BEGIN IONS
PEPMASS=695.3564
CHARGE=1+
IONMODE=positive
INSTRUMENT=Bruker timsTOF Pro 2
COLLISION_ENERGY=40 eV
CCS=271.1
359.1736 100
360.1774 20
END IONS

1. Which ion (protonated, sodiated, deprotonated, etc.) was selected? [2M+Na]+
2. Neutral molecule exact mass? 336.1838
3. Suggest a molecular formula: C21H24N2O2
4. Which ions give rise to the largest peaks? 359.1736 C21H24N2NaO2+
5. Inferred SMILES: Cc1ccc(C(=O)NC(Cc2ccccc2)C(=O)NC2CC2)c(C)c1
